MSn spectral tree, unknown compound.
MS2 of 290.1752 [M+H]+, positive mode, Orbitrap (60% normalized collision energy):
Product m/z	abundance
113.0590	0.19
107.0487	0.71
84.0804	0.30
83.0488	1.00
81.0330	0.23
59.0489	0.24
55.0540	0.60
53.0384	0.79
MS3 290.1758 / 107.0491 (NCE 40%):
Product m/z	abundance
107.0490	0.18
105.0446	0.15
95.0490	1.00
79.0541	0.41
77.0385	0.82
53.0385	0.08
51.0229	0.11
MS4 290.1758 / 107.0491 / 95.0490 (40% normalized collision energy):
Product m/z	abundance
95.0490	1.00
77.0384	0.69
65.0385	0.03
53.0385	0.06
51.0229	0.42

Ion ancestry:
C17H24NO3+, minus C10H17NO2 gives C7H7O+, minus C gives C6H7O+
Formula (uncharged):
C17H23NO3
Tentative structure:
COC(=O)C1(CN2Cc3ccccc3OC(C)(C)C2)CC1
